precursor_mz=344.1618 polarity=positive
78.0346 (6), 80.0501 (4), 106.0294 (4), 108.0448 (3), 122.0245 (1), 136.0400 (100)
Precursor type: [M+H]+
Exact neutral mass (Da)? 343.1532
What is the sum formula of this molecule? C18H21N3O4
Major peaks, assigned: 136.0400 C7H6NO2+; 106.0294 C6H4NO+; 80.0501 C5H6N+; 78.0346 C5H4N+
Key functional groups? ester; amide; methoxy; pyridine; piperidine
Enter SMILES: COC(=O)c1cccn1C1CCN(C(=O)c2cccnc2OC)CC1
Which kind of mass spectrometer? Bruker timsTOF Pro 2
Energy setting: 40 eV
Collision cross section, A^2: 179.6
